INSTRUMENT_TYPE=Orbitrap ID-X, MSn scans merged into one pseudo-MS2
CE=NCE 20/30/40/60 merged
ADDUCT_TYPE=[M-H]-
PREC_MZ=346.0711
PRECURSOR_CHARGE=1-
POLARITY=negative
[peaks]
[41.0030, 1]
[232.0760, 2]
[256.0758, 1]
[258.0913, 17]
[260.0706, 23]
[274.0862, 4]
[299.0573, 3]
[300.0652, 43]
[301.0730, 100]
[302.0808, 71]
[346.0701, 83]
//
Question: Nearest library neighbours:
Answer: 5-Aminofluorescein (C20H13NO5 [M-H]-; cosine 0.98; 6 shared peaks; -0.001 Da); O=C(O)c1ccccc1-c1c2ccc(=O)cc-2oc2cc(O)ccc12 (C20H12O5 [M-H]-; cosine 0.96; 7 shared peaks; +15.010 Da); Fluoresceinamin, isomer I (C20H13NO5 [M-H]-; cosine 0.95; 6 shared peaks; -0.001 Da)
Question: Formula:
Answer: C20H13NO5
Question: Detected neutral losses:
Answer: CO2 (carbon dioxide) to 302.0808, CH2O2 (formic acid (or H2O + CO)) to 300.0652
Question: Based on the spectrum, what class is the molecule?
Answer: Benzopyrans / 1-benzopyrans
Question: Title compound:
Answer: 6-Aminofluorescein
Question: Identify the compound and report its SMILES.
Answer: O1C(=O)c2ccc(N)cc2C12c1ccc(O)cc1Oc1cc(O)ccc12
